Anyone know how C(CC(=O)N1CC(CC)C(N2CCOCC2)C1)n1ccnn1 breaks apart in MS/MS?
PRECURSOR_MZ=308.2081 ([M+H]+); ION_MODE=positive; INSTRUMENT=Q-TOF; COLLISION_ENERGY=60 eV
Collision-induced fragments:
strong (>30%): 98.097 [C6H12N+] 100.076 [C5H10NO+] 112.076 [C6H10NO+] 126.092 [C7H12NO+] 155.082 [C7H11N2O2+]
medium (5-30%): 80.050 [C5H6N+] 82.065 [C5H8N+] 94.065 [C6H8N+]
Ion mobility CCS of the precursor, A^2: 164.2
